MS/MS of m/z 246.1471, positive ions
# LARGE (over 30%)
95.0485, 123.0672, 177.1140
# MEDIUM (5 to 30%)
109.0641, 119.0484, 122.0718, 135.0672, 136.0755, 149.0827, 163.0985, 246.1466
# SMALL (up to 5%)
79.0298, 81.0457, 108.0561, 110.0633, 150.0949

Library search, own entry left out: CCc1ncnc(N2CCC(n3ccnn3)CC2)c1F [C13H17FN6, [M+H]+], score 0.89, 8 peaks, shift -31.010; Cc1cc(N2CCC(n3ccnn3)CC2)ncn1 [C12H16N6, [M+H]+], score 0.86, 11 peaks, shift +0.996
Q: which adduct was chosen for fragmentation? [M+H]+
Which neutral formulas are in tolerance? C10H19F4NO (-1.9 ppm), C13H18F3N (+2.8 ppm), C10H20ClN5 (-3.7 ppm), C11H15N7 (+3.8 ppm), C8H19N7S (-10.0 ppm); 8 CHNOPSFCl formulas within 10 ppm
Neutral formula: C11H15N7
Top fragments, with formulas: 177.1140 C9H13N4+; 163.0985 C8H11N4+; 149.0827 C7H9N4+; 136.0755 C6H8N4+; 135.0672 C6H7N4+; 123.0672 C5H7N4+; 109.0641 C5H7N3+; 95.0485 C4H5N3+
Please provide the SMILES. C1CC(n2ccnn2)CCN1c1cc(N)ncn1
Which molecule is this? 6-[4-(1H-1,2,3-triazol-1-yl)piperidin-1-yl]pyrimidin-4-amine
Instrument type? Bruker timsTOF Pro 2
CE: 20/40/60 eV combined
